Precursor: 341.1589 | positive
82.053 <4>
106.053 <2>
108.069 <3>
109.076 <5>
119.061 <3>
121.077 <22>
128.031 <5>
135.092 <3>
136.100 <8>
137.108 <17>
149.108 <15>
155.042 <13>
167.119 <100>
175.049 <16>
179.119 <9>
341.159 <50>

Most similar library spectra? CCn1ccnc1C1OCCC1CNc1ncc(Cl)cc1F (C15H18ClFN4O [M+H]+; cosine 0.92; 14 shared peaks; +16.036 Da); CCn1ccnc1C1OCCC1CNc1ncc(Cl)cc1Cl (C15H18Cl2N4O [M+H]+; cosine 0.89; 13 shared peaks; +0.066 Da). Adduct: [M+H]+. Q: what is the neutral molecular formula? C16H19F3N4O. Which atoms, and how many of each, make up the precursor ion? C16H20F3N4O+. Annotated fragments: 175.049 C7H6F3N2+; 167.119 C9H15N2O+; 137.108 C8H13N2+. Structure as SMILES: CCn1ccnc1C1OCCC1CNc1cccc(C(F)(F)F)n1. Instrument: Bruker timsTOF Pro 2. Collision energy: stepped 20/40/60 eV. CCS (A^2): 168.6.
